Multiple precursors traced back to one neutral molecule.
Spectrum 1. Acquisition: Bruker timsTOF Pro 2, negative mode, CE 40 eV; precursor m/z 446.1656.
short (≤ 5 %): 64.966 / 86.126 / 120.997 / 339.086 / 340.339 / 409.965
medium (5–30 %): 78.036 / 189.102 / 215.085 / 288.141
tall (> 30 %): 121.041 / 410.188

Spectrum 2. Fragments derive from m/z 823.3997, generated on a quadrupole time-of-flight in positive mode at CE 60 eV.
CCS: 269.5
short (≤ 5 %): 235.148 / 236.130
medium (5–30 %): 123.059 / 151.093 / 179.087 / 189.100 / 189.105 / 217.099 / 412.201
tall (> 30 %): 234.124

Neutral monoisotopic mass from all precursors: 411.1962 from 446.1656 as [M+Cl]-; 411.1962 from 823.3997 as [2M+H]+.
What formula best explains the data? C23H26FN3O3
Write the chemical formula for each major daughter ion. from the [2M+H]+ precursor, 234.124 C12H16N3O2+; 189.100 C11H13N2O+; 123.059 C8H8F+
Give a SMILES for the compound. O=C(NC1(c2ccc(F)cc2)CCOCC1)C1CCN(C(=O)c2cccnc2)CC1
